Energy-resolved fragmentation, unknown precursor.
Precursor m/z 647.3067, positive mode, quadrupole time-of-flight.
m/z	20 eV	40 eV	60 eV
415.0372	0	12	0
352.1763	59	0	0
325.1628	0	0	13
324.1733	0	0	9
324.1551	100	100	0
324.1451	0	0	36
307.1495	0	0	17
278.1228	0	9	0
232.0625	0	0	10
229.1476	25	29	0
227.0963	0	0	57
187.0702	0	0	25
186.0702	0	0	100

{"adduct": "[2M+H]+", "formula": "C16H17N7O", "smiles": "Cn1cnc(-c2ccc(C(=O)Nc3nnc4n3CCCC4)cc2)n1"}
